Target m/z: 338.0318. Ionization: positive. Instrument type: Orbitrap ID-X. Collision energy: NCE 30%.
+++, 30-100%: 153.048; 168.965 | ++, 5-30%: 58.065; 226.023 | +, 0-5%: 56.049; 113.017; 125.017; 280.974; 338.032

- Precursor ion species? [M+H]+
- What's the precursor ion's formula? C14H17BrN3S+
- Fragmentation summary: 226.023 C10H13BrN+, 168.965 C7H6Br+, 153.048 C7H9N2S+, 58.065 C3H8N+
- State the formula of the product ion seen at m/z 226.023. C10H13BrN+
- Proposed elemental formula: C14H16BrN3S
- Detected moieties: secondary amine; thioether; benzene ring; pyrimidine; aryl bromide
- Suggested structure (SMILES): Brc1ccc(CNCCCSc2ncccn2)cc1
- Identity: N-(4-bromobenzyl)-3-(pyrimidin-2-ylsulfanyl)propan-1-amine
